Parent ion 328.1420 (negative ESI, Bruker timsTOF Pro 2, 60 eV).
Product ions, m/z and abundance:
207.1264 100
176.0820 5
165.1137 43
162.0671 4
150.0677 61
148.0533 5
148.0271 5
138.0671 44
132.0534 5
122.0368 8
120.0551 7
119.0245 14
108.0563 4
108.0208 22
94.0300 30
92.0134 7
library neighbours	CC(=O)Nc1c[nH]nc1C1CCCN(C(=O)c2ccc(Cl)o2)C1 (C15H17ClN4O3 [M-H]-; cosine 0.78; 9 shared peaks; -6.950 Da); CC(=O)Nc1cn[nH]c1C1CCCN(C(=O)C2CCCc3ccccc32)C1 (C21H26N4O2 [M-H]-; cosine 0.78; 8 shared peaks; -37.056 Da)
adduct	[M-H]-
neutral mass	329.1488
formula	C16H19N5O3
smiles	CC(=O)Nc1c[nH]nc1C1CCCN(C(=O)c2cccnc2O)C1
